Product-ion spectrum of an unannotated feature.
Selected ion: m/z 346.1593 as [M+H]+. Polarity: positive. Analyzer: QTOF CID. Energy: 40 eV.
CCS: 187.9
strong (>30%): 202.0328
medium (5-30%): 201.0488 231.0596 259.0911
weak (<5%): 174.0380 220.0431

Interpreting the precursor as [M+H]+ gives M = 346.1593 - 1.0073, i.e. 345.1520 Da.
Accurate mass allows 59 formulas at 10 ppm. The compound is C18H23N3O2S (+2.7 ppm, 9 rings plus double bonds).
So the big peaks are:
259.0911 C14H15N2OS+, loss of morpholine (C4H9NO)
231.0596 C12H11N2OS+, loss of C6H13NO
202.0328 C11H8NOS+, loss of C7H16N2O
201.0488 C11H9N2S+, loss of C7H15NO2
Answer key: 2-(4-methylphenyl)-N-[3-(morpholin-4-yl)propyl]-1,3-thiazole-4-carboxamide (C18H23N3O2S); SMILES Cc1ccc(-c2nc(C(=O)NCCCN3CCOCC3)cs2)cc1
A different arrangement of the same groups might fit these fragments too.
